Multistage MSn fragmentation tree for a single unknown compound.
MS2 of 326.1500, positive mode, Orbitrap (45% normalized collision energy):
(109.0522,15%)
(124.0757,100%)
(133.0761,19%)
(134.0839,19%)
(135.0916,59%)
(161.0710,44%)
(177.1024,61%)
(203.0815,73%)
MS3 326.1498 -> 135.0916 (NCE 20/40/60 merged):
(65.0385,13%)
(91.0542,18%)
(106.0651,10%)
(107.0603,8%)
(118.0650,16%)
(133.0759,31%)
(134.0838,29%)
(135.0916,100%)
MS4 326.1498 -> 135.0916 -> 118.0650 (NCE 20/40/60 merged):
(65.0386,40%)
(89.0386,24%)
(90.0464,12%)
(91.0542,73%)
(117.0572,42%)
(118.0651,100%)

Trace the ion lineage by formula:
C18H20N3O3+ -(C10H9NO3)-> C8H11N2+ -(H3N)-> C8H8N+
Question: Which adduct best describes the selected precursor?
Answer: [M+H]+
Question: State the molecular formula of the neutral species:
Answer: C18H19N3O3
Question: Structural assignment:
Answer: COc1ccc(NC(=O)Nc2ccc3c(c2)CCN3C(C)=O)cc1
Question: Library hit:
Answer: 1-(1-acetylindolin-5-yl)-3-(4-methoxyphenyl)urea
